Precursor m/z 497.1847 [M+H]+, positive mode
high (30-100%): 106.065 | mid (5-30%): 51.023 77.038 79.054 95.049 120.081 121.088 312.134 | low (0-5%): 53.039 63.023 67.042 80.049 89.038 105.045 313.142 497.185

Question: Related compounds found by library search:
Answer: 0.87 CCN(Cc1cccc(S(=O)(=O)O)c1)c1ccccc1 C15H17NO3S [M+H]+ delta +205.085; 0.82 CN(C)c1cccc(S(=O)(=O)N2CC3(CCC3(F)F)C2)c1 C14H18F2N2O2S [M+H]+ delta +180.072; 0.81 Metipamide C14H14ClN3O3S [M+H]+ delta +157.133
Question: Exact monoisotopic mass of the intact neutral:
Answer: 496.1780
Question: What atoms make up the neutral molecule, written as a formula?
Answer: C25H28N4O5S
Question: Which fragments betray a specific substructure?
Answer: 77.038 = phenyl
Question: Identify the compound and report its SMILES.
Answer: O=C1CCC(=O)n2nc(CCC)c(-c3ccc(OC)c(S(=O)(=O)Nc4ccc(CC)cc4)c3)c2N1
Question: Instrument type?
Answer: Orbitrap ID-X, MSn scans merged into one pseudo-MS2
Question: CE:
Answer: NCE 20/30/40/60 merged
